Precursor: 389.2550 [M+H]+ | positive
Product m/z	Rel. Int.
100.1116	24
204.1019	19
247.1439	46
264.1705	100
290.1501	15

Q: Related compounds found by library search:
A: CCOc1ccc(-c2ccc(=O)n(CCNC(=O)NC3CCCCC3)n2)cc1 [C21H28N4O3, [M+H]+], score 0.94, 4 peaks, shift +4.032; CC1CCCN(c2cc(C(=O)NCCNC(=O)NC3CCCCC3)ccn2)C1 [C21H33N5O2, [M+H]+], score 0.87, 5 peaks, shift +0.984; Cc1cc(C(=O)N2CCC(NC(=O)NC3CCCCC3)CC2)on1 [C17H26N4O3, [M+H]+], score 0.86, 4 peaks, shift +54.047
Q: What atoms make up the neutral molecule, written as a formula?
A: C21H32N4O3
Q: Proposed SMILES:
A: CC(C)(C)C(=O)Nc1ccc(C(=O)NCCNC(=O)NC2CCCCC2)cc1
Q: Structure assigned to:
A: N-(2-(3-cyclohexylureido)ethyl)-4-pivalamidobenzamide
Q: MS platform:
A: Orbitrap ID-X
Q: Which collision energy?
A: NCE 20%
